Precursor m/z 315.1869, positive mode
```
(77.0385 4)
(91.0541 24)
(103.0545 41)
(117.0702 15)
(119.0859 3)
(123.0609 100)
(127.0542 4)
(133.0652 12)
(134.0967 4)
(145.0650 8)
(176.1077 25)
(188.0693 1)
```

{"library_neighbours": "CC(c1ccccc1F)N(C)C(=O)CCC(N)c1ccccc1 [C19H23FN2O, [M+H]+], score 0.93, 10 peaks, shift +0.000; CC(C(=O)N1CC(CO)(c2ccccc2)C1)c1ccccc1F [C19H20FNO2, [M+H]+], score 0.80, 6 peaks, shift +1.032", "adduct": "[M+H]+", "neutral_mass": "314.1794", "candidate_formulas": "C11H25ClF2N6 (-0.3 ppm), C19H23FN2O (+0.6 ppm), C12H20F2N8 (+5.5 ppm), C9H27ClN8S (+9.0 ppm); 23 CHNOPSFCl formulas within 10 ppm", "formula": "C19H23FN2O", "fragments": "176.1077 C11H14NO+; 123.0609 C8H8F+; 117.0702 C9H9+; 103.0545 C8H7+; 91.0541 C7H7+", "diagnostic_ions": "91.0541 = benzyl/tropylium, 77.0385 = phenyl", "smiles": "CC(c1ccc(F)cc1)N(C)C(=O)CCC(N)c1ccccc1", "instrument": "Bruker timsTOF Pro 2", "collision_energy": "40 eV", "ccs": "179.6"}
